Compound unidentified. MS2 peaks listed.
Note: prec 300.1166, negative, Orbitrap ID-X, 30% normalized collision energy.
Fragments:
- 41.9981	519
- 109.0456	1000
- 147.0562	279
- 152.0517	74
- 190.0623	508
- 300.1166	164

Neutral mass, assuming [M-H]-: 300.1166 + 1.0073 = 301.1239 Da.
Accurate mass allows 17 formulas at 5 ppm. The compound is C16H16FN3O2 (+4.1 ppm, 10 rings plus double bonds).
Sub-formulas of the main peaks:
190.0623 C9H8N3O2-, loss of C7H7F
152.0517 C8H7FNO-, loss of C8H8N2O
147.0562 C8H7N2O-, loss of C8H8FNO
109.0456 C7H6F-, loss of C9H9N3O2
41.9981 CNO-, loss of C15H15FN2O; cyanate
Bond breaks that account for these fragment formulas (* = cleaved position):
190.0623 *C(=O)NC1CCc2n[nH]c(=O)cc2C1
152.0517 *NC(=O)Cc1cccc(F)c1
147.0562 *C1CCc2n[nH]c(=O)cc2C1
109.0456 *Cc1cccc(F)c1
We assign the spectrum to 2-(3-fluorophenyl)-N-(3-oxo-2,3,5,6,7,8-hexahydrocinnolin-6-yl)acetamide, formula C16H16FN3O2, SMILES c1cc(F)cc(CC(=O)NC2CCc3n[nH]c(=O)cc3C2)c1.
